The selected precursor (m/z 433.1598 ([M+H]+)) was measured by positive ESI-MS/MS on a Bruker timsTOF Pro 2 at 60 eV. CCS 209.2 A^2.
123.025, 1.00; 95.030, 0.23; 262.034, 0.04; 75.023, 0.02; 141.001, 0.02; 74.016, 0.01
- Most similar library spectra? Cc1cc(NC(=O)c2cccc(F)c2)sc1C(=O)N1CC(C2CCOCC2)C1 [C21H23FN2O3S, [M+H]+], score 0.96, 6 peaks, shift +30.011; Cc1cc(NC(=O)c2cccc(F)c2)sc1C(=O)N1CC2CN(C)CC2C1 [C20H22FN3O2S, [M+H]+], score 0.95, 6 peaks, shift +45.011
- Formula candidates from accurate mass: C30H21FO2 (-0.1 ppm), C21H23F2N4O2P (-0.3 ppm), C22H25FN2O4S (+1.4 ppm), C13H25FN4O11 (+4.9 ppm), C16H30F2N2O5S2 (-9.0 ppm); 209 CHNOPSFCl formulas within 10 ppm
- Empirical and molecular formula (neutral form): C22H25FN2O4S
- What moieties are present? amide; benzene ring; morpholine; thiophene; aryl fluoride
- Which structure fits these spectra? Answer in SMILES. Cc1cc(NC(=O)c2cccc(F)c2)sc1C(=O)N1CC(C)OC2(CCOCC2)C1
